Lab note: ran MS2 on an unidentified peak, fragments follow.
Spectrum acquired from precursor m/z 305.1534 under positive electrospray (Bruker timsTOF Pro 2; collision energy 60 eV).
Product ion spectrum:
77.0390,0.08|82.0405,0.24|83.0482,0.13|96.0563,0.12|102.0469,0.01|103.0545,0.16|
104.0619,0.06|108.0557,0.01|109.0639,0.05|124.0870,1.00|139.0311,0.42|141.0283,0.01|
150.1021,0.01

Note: [M+H]+ assumed; M = 305.1534 - 1.0073 = 304.1461 Da.
Candidate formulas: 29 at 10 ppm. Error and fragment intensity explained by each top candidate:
C11H18F2N6O2 +0.6 ppm, 100%
C16H21ClN4 +2.1 ppm, 100%
C14H17FN6O +4.4 ppm, 100%
Rather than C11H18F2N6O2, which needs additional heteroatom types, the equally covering C16H21ClN4 is selected (+2.1 ppm, RDBE 8).
Assign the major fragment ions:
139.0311 C8H8Cl+, loss of C8H14N4
124.0870 C6H10N3+, loss of C10H12ClN
103.0545 C8H7+, loss of C8H15ClN4
83.0482 C3H5N3+, loss of C13H17ClN
82.0405 C3H4N3+, loss of C13H18ClN
Each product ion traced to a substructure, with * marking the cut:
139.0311 *Cc1ccc(C)c(Cl)c1
124.0870 *c1nnc2n1CCCC2
103.0545 *Cc1ccc(C)c(*)c1
Correct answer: C1CCn2c(nnc2C(C)NCc2ccc(C)c(Cl)c2)C1 with formula C16H21ClN4
